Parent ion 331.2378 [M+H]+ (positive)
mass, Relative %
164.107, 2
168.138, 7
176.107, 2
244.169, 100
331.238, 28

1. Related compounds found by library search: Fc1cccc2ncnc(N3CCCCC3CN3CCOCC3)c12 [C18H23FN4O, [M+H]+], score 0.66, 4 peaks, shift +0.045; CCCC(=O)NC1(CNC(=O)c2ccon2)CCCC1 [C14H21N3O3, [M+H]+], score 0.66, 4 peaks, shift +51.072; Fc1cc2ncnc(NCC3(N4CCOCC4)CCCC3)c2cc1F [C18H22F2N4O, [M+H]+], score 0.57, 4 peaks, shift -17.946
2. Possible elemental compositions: C10H28F2N8O2 (+0.6 ppm), C20H30N2O2 (-0.6 ppm), C15H31ClN6 (+2.0 ppm); 7 CHNOPSFCl formulas within 5 ppm
3. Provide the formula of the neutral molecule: C20H30N2O2
4. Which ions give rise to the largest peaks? 244.169 C16H22NO+, 168.138 C10H18NO+
5. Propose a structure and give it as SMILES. CC(C)NC(=O)C1(c2ccc(NC(=O)C(C)C)cc2)CCCCC1
6. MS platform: Orbitrap ID-X
7. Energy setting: NCE 20%
